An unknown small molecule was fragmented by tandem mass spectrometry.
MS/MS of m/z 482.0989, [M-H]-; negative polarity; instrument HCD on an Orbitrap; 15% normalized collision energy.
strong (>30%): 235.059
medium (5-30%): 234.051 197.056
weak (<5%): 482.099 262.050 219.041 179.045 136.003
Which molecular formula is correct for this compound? C24H19F2N3O4S. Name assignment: Baloxavir. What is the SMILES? O=C1c2c(O)c(=O)ccn2N(C2c3ccccc3SCc3c2ccc(F)c3F)C2COCCN12.
